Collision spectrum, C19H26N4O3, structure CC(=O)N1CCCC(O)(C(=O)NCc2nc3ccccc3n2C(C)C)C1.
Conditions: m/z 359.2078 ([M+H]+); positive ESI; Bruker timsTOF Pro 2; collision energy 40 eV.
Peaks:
100.076 / 8, 110.061 / 20, 131.061 / 100, 142.087 / 5, 146.072 / 3
148.088 / 45, 152.071 / 7, 173.108 / 71, 174.067 / 21, 190.135 / 19
216.114 / 12, 257.141 / 10, 275.151 / 17, 299.188 / 4, 317.161 / 18
317.198 / 5, 359.208 / 14
CCS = 182.6
